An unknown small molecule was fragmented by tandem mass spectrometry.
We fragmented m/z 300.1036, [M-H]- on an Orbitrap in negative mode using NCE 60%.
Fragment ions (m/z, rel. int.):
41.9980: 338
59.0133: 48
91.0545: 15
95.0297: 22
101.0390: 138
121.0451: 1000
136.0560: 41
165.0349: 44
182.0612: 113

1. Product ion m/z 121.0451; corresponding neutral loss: C9H9NO3
2. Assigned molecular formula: C17H16FNO3
3. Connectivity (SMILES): O=C(O)CC(NC(=O)Cc1ccccc1)c1cccc(F)c1
